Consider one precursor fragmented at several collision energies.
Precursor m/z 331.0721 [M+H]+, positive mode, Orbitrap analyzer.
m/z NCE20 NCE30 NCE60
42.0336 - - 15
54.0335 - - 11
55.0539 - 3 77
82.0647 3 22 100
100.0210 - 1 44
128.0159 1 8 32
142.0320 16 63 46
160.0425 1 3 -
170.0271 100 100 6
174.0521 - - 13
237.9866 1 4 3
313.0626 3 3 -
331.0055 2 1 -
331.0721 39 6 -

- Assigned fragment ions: 174.0521 C8H7F3N+; 170.0271 C7H8NO2S+; 142.0320 C6H8NOS+; 128.0159 C5H6NOS+; 100.0210 C4H6NS+; 54.0335 C3H4N+; 42.0336 C2H4N+
- Best-fit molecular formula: C14H13F3N2O2S
- Deduced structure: Cc1nc(SCC(=O)Nc2cccc(C(F)(F)F)c2)oc1C
- Name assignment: 2-[(4,5-dimethyl-1,3-oxazol-2-yl)sulfanyl]-N-[3-(trifluoromethyl)phenyl]acetamide
